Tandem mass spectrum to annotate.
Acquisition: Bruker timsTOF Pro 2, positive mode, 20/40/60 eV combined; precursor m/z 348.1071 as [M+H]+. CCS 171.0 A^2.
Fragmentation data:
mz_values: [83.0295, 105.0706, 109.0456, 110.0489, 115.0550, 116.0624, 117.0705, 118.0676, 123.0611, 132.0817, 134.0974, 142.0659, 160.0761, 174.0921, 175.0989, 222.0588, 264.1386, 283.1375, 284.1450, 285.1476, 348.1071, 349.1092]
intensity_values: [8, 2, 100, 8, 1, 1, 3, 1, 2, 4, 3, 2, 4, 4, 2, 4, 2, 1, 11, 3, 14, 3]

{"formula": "C18H18FNO3S", "groups": "amide, benzene ring, aryl fluoride", "smiles": "C(=O)(CS(=O)(=O)Cc1ccccc1F)N1CCc2ccccc2C1"}
